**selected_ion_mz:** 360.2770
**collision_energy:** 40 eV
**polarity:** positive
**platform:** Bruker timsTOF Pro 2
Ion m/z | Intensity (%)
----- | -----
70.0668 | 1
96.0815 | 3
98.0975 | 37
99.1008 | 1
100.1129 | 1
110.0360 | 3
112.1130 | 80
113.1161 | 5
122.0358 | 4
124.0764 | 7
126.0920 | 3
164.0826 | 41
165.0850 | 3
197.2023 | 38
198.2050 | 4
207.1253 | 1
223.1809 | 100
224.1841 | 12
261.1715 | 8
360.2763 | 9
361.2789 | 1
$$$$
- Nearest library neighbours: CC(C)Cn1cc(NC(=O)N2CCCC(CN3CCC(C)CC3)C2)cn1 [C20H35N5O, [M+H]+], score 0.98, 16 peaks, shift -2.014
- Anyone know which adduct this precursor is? [M+H]+
- Theoretical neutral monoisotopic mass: 359.2685
- Anyone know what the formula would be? C20H33N5O
- Main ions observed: 223.1809 C13H23N2O+; 164.0826 C8H10N3O+; 112.1130 C7H14N+
- Present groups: tertiary amine; urea; piperidine; pyrazole
- Identify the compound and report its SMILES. CC1CCN(CC2CCCN(C(=O)Nc3cnn(CC4CC4)c3)C2)CC1
